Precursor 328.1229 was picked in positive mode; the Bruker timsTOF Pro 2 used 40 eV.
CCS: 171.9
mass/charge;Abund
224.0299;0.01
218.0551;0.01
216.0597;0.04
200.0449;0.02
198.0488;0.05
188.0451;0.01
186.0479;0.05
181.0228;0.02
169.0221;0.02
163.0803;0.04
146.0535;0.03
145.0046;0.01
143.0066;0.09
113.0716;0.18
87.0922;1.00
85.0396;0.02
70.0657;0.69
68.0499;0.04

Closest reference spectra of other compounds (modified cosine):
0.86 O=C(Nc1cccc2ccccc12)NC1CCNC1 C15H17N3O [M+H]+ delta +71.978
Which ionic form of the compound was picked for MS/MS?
[M+H]+
Which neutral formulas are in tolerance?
C17H23Cl2NO (-0.1 ppm), C15H19ClFN3O2 (+2.0 ppm), C10H19ClF5N3O (+5.9 ppm); 48 CHNOPSFCl formulas within 10 ppm
Candidate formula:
C15H19ClFN3O2
Which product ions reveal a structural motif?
70.0657 = pyrrolinium (proline/pyrrolidine immonium)
Present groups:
secondary amine, urea, benzene ring, pyrrolidine, aryl fluoride, aryl chloride
Any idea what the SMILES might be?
O=C(NC1CCNC1)NC1CCOC1c1ccc(Cl)c(F)c1
